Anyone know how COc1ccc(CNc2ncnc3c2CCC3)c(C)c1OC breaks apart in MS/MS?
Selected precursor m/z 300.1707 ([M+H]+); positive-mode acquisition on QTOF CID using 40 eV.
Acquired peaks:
105.0705 ... 13;
107.0498 ... 5;
121.0652 ... 6;
122.0729 ... 5;
149.0601 ... 6;
150.0679 ... 21;
165.0915 ... 100
CCS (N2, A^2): 179.6
